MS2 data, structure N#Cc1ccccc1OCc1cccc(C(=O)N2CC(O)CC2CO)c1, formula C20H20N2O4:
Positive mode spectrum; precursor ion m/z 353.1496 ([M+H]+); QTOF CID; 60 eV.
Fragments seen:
89.0389[33.0] C7H5+|90.0468[100.0] C7H6+|118.0421[42.3] C8H6O+|152.0633[2.9] C12H8+|165.0712[5.1] C13H9+|180.0813[5.6] C13H10N+|208.0768[3.0] C14H10NO+
